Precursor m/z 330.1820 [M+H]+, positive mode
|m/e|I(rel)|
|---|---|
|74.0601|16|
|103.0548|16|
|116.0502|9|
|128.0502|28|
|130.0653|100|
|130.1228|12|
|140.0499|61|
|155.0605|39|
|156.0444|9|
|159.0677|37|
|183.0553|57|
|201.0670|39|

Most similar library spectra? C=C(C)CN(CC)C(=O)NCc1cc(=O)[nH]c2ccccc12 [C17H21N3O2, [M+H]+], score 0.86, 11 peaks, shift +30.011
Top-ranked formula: C18H23N3O3
Exercise: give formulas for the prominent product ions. 183.0553 C11H7N2O+; 140.0499 C10H6N+; 130.0653 C9H8N+
Total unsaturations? 9
Top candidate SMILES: CCCC1CN(C(=O)NCc2cc(=O)[nH]c3ccccc23)CCO1
Which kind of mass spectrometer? Bruker timsTOF Pro 2
CE: 60 eV
CCS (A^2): 184.7
